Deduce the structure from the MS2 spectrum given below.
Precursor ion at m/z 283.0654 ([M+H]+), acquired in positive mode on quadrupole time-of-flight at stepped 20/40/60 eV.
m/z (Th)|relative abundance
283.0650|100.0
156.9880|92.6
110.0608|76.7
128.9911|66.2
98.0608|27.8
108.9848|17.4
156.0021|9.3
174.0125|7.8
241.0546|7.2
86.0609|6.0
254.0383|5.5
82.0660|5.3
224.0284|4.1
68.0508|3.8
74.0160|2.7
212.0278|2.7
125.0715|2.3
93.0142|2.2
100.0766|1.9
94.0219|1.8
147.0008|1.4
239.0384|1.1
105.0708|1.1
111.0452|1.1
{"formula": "C13H12ClFN2O2", "smiles": "Cc1noc(C)c1CNC(=O)c1ccc(Cl)c(F)c1", "name": "4-chloro-N-[(3,5-dimethyl-1,2-oxazol-4-yl)methyl]-3-fluorobenzamide"}
